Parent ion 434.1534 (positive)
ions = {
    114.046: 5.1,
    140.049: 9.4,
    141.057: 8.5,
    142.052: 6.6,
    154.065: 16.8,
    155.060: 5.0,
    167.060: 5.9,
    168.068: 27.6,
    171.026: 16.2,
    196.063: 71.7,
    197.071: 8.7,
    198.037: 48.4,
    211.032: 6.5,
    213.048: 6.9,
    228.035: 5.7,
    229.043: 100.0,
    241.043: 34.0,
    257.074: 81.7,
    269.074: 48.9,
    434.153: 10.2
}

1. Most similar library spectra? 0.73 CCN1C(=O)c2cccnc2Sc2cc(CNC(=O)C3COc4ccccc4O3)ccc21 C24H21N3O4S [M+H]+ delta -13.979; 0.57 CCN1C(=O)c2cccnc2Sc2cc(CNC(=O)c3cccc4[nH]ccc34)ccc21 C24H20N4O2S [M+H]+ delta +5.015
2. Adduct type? [M+H]+
3. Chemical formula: C24H23N3O3S
4. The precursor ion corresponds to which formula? C24H24N3O3S+
5. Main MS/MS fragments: 257.074 C14H13N2OS+, 229.043 C12H9N2OS+, 196.063 C12H8N2O+
6. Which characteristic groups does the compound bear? amide, lactam, benzene ring, pyridine
7. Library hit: N-[(6-ETHYL-5-OXO-5,6-DIHYDROPYRIDO[2,3-B][1,5]BENZOTHIAZEPIN-9-YL)METHYL]-2-(3-METHYLPHENOXY)ACETAMIDE
8. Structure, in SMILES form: CCN1C(=O)c2cccnc2Sc2cc(CNC(=O)COc3cccc(C)c3)ccc21
9. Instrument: Orbitrap ID-X, MSn scans merged into one pseudo-MS2
10. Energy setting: NCE 20/30/40/60 merged
